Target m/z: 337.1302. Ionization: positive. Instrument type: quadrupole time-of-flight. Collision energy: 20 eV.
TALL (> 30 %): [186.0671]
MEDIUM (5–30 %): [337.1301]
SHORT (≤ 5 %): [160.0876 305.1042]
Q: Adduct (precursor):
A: [M+H]+
Q: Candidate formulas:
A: C18H16N4O3 (+2.0 ppm), C10H20N6O5S (+4.0 ppm), C14H22ClFN2O4 (-6.8 ppm), C18H19ClF2N2 (+7.3 ppm), C11H21FN6OS2 (+8.0 ppm); 67 CHNOPSFCl formulas within 10 ppm
Q: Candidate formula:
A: C18H16N4O3
Q: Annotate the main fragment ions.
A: 305.1042 C17H13N4O2+, 186.0671 C10H8N3O+
Q: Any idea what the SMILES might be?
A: C(=O)(Nc1ccccc1C(=O)OC)c1cnn(-c2ccccn2)c1C
Q: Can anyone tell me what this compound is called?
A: methyl 2-[5-methyl-1-(pyridin-2-yl)-1H-pyrazole-4-amido]benzoate
